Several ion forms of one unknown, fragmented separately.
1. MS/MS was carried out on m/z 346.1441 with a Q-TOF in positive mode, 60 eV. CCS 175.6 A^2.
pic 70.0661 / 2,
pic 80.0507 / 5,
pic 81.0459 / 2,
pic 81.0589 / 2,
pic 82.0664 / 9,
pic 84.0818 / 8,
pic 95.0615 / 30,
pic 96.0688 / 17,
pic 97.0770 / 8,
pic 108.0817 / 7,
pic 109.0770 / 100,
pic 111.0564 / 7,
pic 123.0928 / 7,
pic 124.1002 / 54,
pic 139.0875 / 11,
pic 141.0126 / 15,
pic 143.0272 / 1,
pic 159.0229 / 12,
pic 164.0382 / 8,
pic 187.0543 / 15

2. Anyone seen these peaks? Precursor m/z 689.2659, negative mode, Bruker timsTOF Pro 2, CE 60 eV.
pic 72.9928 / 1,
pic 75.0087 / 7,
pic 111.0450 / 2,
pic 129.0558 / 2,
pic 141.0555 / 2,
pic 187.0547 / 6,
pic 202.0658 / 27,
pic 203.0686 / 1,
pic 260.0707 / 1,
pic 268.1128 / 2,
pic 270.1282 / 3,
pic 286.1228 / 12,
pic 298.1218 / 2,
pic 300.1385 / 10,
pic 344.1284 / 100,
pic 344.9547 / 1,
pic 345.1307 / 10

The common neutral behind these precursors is 345.1368 from 346.1441 as [M+H]+, 345.1366 from 689.2659 as [2M-H]-.
Based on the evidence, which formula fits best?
C14H23N3O5S
Major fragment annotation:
from the [M+H]+ precursor, 187.0543 C7H11N2O2S+, 124.1002 C7H12N2+, 109.0770 C6H9N2+, 96.0688 C5H8N2+, 95.0615 C5H7N2+
Which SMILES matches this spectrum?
CCn1nc(C)c(S(=O)(=O)N2CCC(OCC(=O)O)CC2)c1C
